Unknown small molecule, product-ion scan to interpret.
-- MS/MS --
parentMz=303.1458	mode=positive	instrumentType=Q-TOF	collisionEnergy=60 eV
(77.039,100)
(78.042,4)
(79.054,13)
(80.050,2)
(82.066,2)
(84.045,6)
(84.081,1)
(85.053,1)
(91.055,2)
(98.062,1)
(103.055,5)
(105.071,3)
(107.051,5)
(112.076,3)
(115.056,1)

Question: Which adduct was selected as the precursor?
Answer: [M+H]+
Question: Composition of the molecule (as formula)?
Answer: C15H18N4O3
Question: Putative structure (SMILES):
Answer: O=C(COc1ccccc1)N1CCOC(Cn2ccnn2)C1
Question: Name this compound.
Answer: 2-phenoxy-1-{2-[(1H-1,2,3-triazol-1-yl)methyl]morpholin-4-yl}ethan-1-one
